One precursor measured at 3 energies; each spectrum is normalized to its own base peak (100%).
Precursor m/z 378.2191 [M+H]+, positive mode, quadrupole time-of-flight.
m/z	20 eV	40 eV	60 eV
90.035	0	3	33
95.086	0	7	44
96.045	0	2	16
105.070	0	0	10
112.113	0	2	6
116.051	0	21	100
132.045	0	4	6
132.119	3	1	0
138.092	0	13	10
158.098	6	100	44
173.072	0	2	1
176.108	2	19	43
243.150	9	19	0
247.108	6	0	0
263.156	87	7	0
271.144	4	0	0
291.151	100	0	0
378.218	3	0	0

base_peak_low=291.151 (C16H20FN2O2+); base_peak_high=116.051 (C5H7FNO+)
{"fragments": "291.151 C16H20FN2O2+, 263.156 C15H20FN2O+, 243.150 C15H19N2O+, 158.098 C8H13FNO+, 138.092 C8H12NO+, 116.051 C5H7FNO+, 96.045 C5H6NO+, 95.086 C7H11+", "formula": "C20H28FN3O3", "smiles": "O=C(C(NC(=O)N1CCCCC(C)(F)C1)c1ccccc1)N1CCOCC1"}
